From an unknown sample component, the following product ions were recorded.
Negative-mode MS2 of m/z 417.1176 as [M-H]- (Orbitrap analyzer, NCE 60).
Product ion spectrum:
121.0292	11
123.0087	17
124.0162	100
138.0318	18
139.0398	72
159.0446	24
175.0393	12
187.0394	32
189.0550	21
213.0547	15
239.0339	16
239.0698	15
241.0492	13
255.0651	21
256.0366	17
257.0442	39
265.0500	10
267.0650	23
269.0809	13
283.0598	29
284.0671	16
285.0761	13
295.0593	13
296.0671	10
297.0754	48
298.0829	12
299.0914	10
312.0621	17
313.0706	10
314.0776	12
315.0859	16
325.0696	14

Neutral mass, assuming [M-H]-: 417.1176 + 1.0073 = 418.1249 Da.
We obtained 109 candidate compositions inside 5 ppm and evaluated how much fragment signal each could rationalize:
C14H19FN6O8 +0.1 ppm, 90%
C22H23FO5S -0.4 ppm, 99%
C18H14N10O3 -0.4 ppm, 95%
C21H22O9 -3.6 ppm, 100%
Of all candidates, C21H22O9 explains the product ions best (-3.6 ppm, RDBE 11).
Fragment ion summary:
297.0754 C17H13O5-, loss of C4H8O4
257.0442 C14H9O5-, loss of C7H12O4
187.0394 C11H7O3-, loss of C10H14O6
139.0398 C7H7O3-, loss of C14H14O6
124.0162 C6H4O3-, loss of C15H17O6
Name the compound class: Lignans, neolignans and related compounds > Aryltetralin lignans
Solution: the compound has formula C21H22O9 and SMILES COc1cc(C2c3cc4c(c(O)c3CC(CO)C2C(=O)O)OCO4)cc(OC)c1O.
